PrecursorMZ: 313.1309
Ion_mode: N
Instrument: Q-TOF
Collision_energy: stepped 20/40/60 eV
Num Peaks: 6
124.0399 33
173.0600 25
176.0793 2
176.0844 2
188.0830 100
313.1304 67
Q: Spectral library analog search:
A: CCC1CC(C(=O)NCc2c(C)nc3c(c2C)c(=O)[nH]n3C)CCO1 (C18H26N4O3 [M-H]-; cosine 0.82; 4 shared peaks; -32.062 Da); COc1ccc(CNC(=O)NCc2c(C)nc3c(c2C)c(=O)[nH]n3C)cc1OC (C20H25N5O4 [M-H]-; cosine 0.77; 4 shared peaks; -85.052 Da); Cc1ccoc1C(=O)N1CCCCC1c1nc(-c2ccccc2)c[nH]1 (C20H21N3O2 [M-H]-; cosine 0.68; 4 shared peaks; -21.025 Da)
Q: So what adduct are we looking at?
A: [M-H]-
Q: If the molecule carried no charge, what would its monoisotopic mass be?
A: 314.1379
Q: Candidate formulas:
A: C16H18N4O3 (+0.9 ppm), C9H18N10OS (-1.3 ppm), C9H24ClN6O2P (-1.6 ppm), C11H24FN2O5P (-8.0 ppm); 40 CHNOPSFCl formulas within 10 ppm
Q: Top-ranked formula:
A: C16H18N4O3
Q: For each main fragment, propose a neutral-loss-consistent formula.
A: 188.0830 C10H10N3O-, 124.0399 C6H6NO2-
Q: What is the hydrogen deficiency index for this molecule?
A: 10
Q: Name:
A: 2-(furan-2-yl)-N-({1,4,6-trimethyl-3-oxo-1H,2H,3H-pyrazolo[3,4-b]pyridin-5-yl}methyl)acetamide
Q: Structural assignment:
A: Cc1nc2c(c(C)c1CNC(=O)Cc1ccco1)c(=O)[nH]n2C
